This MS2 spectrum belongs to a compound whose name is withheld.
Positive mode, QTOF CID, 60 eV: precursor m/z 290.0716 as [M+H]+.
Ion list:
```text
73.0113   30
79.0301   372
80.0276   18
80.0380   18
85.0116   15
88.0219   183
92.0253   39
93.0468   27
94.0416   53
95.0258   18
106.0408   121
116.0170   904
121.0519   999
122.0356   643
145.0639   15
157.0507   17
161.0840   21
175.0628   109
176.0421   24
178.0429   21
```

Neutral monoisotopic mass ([M+H]+): 290.0716 - 1.0073 = 289.0643 Da
Formula: C12H11N5O2S, +3.4 ppm, RDBE 10 (one of 46 candidates at 10 ppm).
Product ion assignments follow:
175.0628 C8H7N4O+, loss of C4H5NOS
121.0519 C5H5N4+, loss of C7H7NO2S
116.0170 C4H6NOS+, loss of C8H6N4O
88.0219 C3H6NS+, loss of C9H6N4O2
79.0301 C4H3N2+, loss of C8H9N3O2S
The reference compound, Cc1csc(=O)n1CCc1nc(-c2cnccn2)no1, has the formula C12H11N5O2S.
